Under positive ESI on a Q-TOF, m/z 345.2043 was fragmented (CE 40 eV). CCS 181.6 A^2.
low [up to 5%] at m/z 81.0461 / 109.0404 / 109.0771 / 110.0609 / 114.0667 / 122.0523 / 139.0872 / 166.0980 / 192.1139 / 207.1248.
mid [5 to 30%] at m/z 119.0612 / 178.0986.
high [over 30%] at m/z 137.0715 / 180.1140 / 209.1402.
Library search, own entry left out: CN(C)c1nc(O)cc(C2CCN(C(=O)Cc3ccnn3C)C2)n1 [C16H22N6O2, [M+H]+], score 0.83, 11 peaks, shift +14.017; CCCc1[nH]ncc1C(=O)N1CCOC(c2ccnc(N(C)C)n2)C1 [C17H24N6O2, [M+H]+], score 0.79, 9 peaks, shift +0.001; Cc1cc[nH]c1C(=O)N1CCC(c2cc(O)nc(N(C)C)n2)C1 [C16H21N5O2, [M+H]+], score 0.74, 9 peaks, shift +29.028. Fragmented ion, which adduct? [M+H]+. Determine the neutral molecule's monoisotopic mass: 344.1961. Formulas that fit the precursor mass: C16H28F4O3 (-1.3 ppm), C17H24N6O2 (+2.8 ppm), C12H25ClN10 (+5.2 ppm); 38 CHNOPSFCl formulas within 10 ppm. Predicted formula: C17H24N6O2. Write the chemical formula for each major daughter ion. 209.1402 C10H17N4O+; 180.1140 C9H14N3O+; 178.0986 C9H12N3O+; 137.0715 C7H9N2O+; 119.0612 C7H7N2+. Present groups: amide, pyrrolidine, pyrazole, pyrimidine. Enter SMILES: CC(C)c1[nH]ncc1C(=O)N1CCC(c2cc(O)nc(N(C)C)n2)C1.
